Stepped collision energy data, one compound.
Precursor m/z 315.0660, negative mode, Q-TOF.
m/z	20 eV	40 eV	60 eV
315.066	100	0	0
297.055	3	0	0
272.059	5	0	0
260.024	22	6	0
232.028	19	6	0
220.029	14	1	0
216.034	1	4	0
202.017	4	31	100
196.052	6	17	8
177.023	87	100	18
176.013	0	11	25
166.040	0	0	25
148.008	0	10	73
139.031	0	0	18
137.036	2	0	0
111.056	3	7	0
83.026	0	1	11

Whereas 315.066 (C15H12ClN4O2-) is the most intense fragment under gentle conditions, 202.017 (C10H5ClN3-) prevails under harsh ones.
Ion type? [M-H]-. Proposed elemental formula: C15H13ClN4O2. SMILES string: C#CCNC(=O)CNC(=O)c1c[nH]nc1-c1cccc(Cl)c1.
